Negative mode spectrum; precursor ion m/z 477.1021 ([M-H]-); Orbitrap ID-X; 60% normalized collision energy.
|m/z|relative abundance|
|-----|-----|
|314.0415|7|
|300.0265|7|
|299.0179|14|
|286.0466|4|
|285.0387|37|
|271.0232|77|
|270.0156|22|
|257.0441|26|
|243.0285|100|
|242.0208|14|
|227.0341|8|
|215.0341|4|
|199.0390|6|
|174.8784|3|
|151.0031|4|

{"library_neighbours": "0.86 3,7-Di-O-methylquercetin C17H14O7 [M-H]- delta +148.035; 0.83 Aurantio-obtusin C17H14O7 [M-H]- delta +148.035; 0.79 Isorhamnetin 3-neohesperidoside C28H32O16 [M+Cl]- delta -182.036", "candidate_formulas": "C19H28ClN2O6PS (-0.1 ppm), C14H26N2O14S (-2.3 ppm), C22H22O12 (-3.7 ppm), C25H23N2O4PS (-4.7 ppm); 218 CHNOPSFCl formulas within 5 ppm", "formula": "C22H22O12", "diagnostic_ions": "151.0031 = flavonoid A-ring RDA ion (1,3A-)", "class": "Flavonoids / Flavonoid glycosides", "name": "Isorhamnetin 3-galactoside", "smiles": "COc1cc(-c2oc3cc(O)cc(O)c3c(=O)c2OC2OC(CO)C(O)C(O)C2O)ccc1O", "reported_from": "Ginkgo biloba, Brassica rapa, Anthyllis onobrychoides and 65 more"}
